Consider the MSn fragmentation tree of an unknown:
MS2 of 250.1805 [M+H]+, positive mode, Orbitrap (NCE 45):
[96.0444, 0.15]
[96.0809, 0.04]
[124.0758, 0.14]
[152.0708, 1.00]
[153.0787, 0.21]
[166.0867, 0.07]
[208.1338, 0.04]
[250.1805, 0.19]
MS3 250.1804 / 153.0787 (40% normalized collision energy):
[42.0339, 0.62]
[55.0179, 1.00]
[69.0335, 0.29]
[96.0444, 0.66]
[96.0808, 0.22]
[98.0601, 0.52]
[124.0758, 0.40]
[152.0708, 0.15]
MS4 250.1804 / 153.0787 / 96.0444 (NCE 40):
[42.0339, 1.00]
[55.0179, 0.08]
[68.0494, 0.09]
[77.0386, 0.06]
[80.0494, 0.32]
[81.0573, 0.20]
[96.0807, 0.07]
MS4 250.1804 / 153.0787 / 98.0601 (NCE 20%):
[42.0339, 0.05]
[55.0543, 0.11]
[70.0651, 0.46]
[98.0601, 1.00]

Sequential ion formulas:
C15H24NO2+, minus C7H13 gives C8H11NO2+, minus C3H5O gives C5H6NO+
C15H24NO2+, minus C7H13 gives C8H11NO2+, minus C3H3O gives C5H8NO+
1. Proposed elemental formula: C15H23NO2
2. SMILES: CCCCc1c(CC=C(C)C)[nH]c(O)c(C)c1=O
